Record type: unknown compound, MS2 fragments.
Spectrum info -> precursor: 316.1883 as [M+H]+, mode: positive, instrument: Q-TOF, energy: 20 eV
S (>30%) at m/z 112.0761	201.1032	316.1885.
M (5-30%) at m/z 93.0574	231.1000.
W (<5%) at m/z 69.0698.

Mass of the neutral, [M+H]+ basis: 316.1883 - 1.0073 = 315.1810 Da
How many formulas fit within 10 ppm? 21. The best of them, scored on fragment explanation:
C15H21N7O +0.8 ppm, 100%
C12H22FN7O2 -2.8 ppm, 100%
C10H21F4N7 +5.0 ppm, 100%
Candidates C15H21N7O and C10H21F4N7 share identical fragment coverage; final call C15H21N7O (+0.8 ppm, RDBE 9).
Assign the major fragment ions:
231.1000 C10H11N6O+, loss of piperidine (C5H11N)
112.0761 C6H10NO+, loss of C9H12N6
93.0574 C6H7N+, loss of C9H15N6O
So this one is 6-[4-(piperidine-1-carbonyl)piperazin-1-yl]-7H-purine, C15H21N7O, with SMILES O=C(N1CCCCC1)N1CCN(c2ncnc3nc[nH]c23)CC1.
